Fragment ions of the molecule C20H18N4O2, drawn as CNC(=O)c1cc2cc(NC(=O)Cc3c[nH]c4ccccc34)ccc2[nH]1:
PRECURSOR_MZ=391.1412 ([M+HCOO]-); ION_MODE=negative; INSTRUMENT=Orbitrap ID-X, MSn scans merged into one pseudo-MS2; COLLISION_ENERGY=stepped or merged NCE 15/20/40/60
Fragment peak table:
M/Z	Relative intensity
128.0501	7
130.0656	27
131.0609	30
157.0401	26
188.0823	2
288.1143	6
345.1356	100
